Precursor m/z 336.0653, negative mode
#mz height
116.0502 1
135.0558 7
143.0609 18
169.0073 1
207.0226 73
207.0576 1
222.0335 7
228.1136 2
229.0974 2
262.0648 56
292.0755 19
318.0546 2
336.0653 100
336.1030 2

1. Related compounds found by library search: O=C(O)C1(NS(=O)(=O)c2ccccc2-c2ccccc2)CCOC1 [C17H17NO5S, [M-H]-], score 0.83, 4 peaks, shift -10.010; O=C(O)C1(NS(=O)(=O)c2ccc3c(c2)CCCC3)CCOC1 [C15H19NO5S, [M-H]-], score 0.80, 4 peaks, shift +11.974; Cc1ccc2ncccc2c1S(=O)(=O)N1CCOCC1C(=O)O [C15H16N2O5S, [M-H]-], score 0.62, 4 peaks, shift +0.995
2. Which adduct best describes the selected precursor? [M-H]-
3. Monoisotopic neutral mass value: 337.0732
4. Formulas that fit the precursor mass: C10H19F3NO4PS (+0.4 ppm), C14H15N3O5S (-2.0 ppm), C16H16ClNO5 (+2.6 ppm); 46 CHNOPSFCl formulas within 5 ppm
5. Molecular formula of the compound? C14H15N3O5S
6. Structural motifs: carboxylic acid, sulfonamide, benzene ring, pyrazole
7. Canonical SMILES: O=C(O)C1(NS(=O)(=O)c2cnn(-c3ccccc3)c2)CCOC1
8. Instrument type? Orbitrap ID-X
9. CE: NCE 20%
